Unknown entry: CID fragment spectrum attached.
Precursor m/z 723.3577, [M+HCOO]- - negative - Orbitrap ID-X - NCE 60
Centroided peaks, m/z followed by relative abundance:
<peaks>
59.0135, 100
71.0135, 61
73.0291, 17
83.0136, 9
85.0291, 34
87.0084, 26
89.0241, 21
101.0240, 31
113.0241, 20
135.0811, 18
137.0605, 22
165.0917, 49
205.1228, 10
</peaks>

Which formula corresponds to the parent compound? C36H54O12. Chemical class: Steroids and steroid derivatives / Steroidal glycosides. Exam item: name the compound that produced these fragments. arvenin III. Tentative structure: OC1CC2(C)C3CC=C4C(CC(OC5OC(CO)C(O)C(O)C5O)C(=O)C4(C)C)C3(C)C(=O)CC2(C)C1C(C)(O)C(=O)C=CC(C)(C)O. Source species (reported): Picrorhiza kurrooa, Bryonia cretica.
